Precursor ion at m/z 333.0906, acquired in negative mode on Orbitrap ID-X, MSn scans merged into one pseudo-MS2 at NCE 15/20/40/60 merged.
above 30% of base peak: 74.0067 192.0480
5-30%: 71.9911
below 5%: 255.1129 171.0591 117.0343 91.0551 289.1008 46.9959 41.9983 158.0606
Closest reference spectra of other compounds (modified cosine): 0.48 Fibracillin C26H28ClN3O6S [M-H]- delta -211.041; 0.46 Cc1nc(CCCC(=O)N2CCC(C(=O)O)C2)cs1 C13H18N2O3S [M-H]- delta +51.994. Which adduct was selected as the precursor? [M-H]-. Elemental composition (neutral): C16H18N2O4S. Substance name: penicillin g. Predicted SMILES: CC1(C)SC2C(NC(=O)Cc3ccccc3)C(=O)N2C1C(=O)O.
